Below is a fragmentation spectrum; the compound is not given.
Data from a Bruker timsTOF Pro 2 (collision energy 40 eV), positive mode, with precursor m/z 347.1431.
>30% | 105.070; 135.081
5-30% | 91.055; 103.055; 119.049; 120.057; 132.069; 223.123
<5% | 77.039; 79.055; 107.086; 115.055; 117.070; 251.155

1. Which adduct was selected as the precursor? [M+H]+
2. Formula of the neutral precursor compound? C18H22N2O3S
3. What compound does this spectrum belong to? 2-[3-({[4-(methoxymethyl)phenyl]methyl}amino)phenyl]-1lambda6,2-thiazolidine-1,1-dione
4. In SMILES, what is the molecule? COCc1ccc(CNc2cccc(N3CCCS3(=O)=O)c2)cc1
